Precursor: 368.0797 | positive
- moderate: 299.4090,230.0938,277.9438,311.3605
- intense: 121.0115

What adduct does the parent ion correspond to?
[M+Na]+
Which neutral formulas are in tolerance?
C10H18F2N3O6P (+1.0 ppm), C13H22Cl2FNO4 (-1.5 ppm), C16H21Cl2NO3 (+1.8 ppm), C9H15ClF3N7O2 (-6.7 ppm), C10H13F2N9OS (-7.8 ppm); 87 CHNOPSFCl formulas within 10 ppm
Predicted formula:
C16H21Cl2NO3
Structure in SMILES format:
CCCC1(CO)CCN(C(C(=O)O)c2ccc(Cl)c(Cl)c2)C1
State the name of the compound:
2-(3,4-dichlorophenyl)-2-[3-(hydroxymethyl)-3-propylpyrrolidin-1-yl]acetic acid
Instrument:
Bruker timsTOF Pro 2
Energy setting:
60 eV
CCS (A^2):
195.1
